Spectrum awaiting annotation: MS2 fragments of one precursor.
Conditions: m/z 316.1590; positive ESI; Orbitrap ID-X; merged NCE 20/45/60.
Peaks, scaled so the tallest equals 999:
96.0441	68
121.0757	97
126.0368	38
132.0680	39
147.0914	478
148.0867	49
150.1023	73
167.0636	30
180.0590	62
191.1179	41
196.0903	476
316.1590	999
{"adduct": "[M+H]+", "neutral_mass": "315.1518", "precursor_ion": "C16H22N5S+", "fragments": "196.0903 C9H14N3S+; 180.0590 C8H10N3S+; 167.0636 C8H11N2S+; 150.1023 C8H12N3+; 148.0867 C8H10N3+; 147.0914 C9H11N2+; 132.0680 C8H8N2+; 121.0757 C7H9N2+", "formula": "C16H21N5S", "rdbe": "9", "groups": "aniline nitrogen, thioether, pyridine, piperazine, pyrimidine", "smiles": "CSc1nc(C)c(C)c(N2CCN(c3ccccn3)CC2)n1"}
